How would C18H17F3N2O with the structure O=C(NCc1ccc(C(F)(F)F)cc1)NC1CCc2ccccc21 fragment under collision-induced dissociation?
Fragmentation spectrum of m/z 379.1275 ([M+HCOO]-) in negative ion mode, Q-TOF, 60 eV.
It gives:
m/z: 145.0274,130.0677,133.0354,77.0396,75.0232
norm. int.: 100,9,9,4,3
ann: C7H4F3-,-,-,C6H5-,C6H3-
CCS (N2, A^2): 190.5
